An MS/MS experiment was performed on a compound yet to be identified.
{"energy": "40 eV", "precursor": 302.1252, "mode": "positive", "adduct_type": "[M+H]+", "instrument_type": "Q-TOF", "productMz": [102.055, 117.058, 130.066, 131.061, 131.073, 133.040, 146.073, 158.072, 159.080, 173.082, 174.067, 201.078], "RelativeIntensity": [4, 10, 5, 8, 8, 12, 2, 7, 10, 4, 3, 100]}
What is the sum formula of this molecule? C14H15N5O3. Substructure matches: carboxylic acid; urea; pyridine; pyrazole. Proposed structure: n1(-c2cc(CNC(=O)N3CC(C(=O)O)C3)ccn2)cccn1.
